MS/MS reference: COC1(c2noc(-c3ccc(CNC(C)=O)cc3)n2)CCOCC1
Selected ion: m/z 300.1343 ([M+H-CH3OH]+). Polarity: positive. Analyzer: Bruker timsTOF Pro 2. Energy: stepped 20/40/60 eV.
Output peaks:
77.0393:8[C6H5+] 79.0549:7[C6H7+] 89.0392:20[C7H5+] 105.0340:4 106.0656:24[C7H8N+] 116.0501:6[C8H6N+] 134.0605:20[C8H8NO+] 148.0759:4[C9H10NO+] 168.0683:3[C11H8N2+] 176.0710:56 183.0916:4[C12H11N2+] 199.0863:3[C12H11N2O+] 210.0793:2[C13H10N2O+] 211.0867:16[C13H11N2O+] 270.1238:100[C15H16N3O2+] 300.1347:7[C16H18N3O3+]
Collision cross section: 173.7
